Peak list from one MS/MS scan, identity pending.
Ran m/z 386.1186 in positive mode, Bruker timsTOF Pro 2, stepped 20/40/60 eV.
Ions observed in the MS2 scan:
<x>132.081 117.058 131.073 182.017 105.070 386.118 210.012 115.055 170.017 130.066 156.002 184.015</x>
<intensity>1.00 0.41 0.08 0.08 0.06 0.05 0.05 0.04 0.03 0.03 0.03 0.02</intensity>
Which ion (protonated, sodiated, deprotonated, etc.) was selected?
[M+H]+
Monoisotopic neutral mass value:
385.1106
Elemental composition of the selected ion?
C19H18ClFN5O+
Elemental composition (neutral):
C19H17ClFN5O
Total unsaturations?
13
Name:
1-(4-chloro-2-fluorophenyl)-N-[(2,3-dihydro-1H-isoindol-5-yl)methyl]-5-methyl-1H-1,2,3-triazole-4-carboxamide
Proposed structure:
Cc1c(C(=O)NCc2ccc3c(c2)CNC3)nnn1-c1ccc(Cl)cc1F
